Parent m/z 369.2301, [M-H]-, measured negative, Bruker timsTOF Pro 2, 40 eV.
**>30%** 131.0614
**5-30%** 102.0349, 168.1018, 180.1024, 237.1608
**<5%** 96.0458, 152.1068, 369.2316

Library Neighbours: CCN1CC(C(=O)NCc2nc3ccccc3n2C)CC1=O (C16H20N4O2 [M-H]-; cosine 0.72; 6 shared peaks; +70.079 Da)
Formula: C21H30N4O2
Fragments: 237.1608 C13H21N2O2-, 180.1024 C10H14NO2-, 168.1018 C9H14NO2-, 131.0614 C8H7N2-, 102.0349 C7H4N-, 96.0458 C5H6NO-
Smiles: CCC(CC)N1CC(C(=O)NC(C)(C)c2nc3ccccc3n2C)CC1=O
Name: N-[2-(1-methyl-1H-1,3-benzodiazol-2-yl)propan-2-yl]-5-oxo-1-(pentan-3-yl)pyrrolidine-3-carboxamide
